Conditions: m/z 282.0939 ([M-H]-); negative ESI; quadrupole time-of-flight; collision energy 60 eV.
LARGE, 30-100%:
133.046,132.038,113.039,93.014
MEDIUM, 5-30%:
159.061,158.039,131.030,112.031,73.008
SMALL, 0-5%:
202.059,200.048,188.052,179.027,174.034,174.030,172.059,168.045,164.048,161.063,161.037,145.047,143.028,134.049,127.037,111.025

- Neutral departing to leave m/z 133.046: C5H8FNO3
- Which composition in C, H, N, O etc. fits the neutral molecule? C14H15F2NO3
- Putative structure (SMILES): CC(C(=O)O)N(C)C(=O)C1CC1c1ccc(F)cc1F
